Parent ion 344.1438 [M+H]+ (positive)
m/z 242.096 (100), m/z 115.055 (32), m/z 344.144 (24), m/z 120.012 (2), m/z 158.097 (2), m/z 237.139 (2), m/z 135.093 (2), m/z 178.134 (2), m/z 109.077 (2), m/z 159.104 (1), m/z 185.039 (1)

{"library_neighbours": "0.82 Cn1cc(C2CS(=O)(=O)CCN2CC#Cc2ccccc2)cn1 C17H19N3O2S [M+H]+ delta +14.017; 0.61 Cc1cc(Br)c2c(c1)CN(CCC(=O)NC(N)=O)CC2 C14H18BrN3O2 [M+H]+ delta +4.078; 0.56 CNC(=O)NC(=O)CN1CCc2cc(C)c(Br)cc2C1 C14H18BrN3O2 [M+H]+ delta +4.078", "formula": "C18H21N3O2S", "groups": "sulfone; tertiary amine; benzene ring; pyrazole; alkyne", "smiles": "CCn1cc(C2CS(=O)(=O)CCN2CC#Cc2ccccc2)cn1", "instrument": "Bruker timsTOF Pro 2", "collision_energy": "20 eV"}
